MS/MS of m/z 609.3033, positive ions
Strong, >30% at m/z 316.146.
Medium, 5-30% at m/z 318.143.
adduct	[2M+Na]+
formula	C15H23N3OS
fragments	316.146 C15H23N3NaOS+
instrument	Bruker timsTOF Pro 2
collision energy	20 eV
ccs	240.3
